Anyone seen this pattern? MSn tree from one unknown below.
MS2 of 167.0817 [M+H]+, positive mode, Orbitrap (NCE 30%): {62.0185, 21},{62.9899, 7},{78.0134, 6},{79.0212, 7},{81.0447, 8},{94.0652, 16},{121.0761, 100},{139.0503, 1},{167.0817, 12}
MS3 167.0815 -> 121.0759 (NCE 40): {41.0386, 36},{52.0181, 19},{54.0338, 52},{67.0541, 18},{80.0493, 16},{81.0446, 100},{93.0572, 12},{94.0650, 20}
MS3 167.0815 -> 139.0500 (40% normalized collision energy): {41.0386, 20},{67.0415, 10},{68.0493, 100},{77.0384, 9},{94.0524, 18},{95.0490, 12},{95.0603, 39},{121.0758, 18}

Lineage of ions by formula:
C8H11N2O2+ -(CH2O2)-> C7H9N2+
C8H11N2O2+ -(C2H4)-> C6H7N2O2+
Assigned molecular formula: C8H10N2O2. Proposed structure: O=C(O)Cn1ccc(C2CC2)n1.
